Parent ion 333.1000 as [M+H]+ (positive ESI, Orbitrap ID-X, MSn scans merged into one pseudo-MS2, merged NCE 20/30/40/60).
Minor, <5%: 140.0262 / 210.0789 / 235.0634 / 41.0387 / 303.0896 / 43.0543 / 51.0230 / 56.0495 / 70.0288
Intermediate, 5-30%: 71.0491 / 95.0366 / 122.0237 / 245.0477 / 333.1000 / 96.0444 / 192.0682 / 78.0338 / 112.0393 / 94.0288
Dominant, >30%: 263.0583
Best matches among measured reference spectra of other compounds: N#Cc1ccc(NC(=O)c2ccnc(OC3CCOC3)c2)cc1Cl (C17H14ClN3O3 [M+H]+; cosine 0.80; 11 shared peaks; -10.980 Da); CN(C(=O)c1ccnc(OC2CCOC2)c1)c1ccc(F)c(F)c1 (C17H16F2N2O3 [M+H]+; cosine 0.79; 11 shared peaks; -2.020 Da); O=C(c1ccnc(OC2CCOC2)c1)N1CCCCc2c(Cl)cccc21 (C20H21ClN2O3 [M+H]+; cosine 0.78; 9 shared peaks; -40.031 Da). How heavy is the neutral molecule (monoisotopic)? 332.0928. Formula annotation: C17H17ClN2O3. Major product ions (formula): 263.0583 C13H12ClN2O2+, 245.0477 C13H10ClN2O+, 192.0682 C13H8N2+, 122.0237 C6H4NO2+, 96.0444 C5H6NO+, 94.0288 C5H4NO+, 78.0338 C5H4N+, 71.0491 C4H7O+. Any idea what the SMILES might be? Cc1ccc(Cl)cc1NC(=O)c1ccnc(OC2CCOC2)c1.
